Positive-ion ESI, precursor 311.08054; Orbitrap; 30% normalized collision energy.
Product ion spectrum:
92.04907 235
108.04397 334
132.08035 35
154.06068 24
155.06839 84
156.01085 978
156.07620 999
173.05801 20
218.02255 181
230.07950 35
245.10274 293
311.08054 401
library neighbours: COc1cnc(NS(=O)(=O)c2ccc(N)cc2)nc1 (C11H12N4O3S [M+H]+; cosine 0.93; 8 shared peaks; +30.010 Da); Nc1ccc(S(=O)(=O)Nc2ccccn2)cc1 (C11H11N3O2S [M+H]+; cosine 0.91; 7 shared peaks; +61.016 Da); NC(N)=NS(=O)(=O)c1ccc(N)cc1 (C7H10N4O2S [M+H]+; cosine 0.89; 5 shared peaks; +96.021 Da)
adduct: [M+H]+
neutral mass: 310.0736
formula: C12H14N4O4S
fragments: 218.02255 C6H8N3O4S+, 156.07620 C6H10N3O2+, 156.01085 C6H6NO2S+, 155.06839 C6H9N3O2+, 92.04907 C6H6N+
groups: methoxy; aniline nitrogen; sulfonamide; benzene ring; pyrimidine
smiles: O(C)c1nc(NS(=O)(=O)c2ccc(N)cc2)cc(OC)n1
name: sulfadimethoxine
